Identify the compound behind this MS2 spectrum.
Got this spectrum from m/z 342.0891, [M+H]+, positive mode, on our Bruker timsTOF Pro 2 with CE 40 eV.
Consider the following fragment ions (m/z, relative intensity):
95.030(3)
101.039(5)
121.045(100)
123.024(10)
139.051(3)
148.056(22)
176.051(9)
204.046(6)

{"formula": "C17H12FN3O4", "groups": "amide, nitro, benzene ring, aryl fluoride", "smiles": "O=C(Cc1coc(-c2ccc(F)cc2)n1)Nc1ccc([N+](=O)[O-])cc1"}
